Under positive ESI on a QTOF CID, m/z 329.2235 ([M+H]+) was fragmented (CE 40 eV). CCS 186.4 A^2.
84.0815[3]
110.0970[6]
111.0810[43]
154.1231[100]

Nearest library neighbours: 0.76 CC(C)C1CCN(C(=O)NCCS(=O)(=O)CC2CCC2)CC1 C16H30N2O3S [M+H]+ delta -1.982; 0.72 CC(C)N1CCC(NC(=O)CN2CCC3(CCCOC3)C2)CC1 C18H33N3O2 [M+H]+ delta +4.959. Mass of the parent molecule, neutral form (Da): 328.2151. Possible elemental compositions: C11H30FN6O2P (+3.2 ppm), C20H28N2O2 (+3.5 ppm), C10H26F2N8O2 (+4.7 ppm), C17H32N2O2S (-6.8 ppm), C15H26F2N6 (-7.5 ppm); 19 CHNOPSFCl formulas within 10 ppm. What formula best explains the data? C20H28N2O2. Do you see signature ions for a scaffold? 84.0815 = tetrahydropyridinium (piperidine type). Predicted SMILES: O=C(CCN1CCC2OCCCC2C1)N1CCc2ccccc2C1. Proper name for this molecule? 3-{octahydro-2H-pyrano[3,2-c]pyridin-6-yl}-1-(1,2,3,4-tetrahydroisoquinolin-2-yl)propan-1-one.
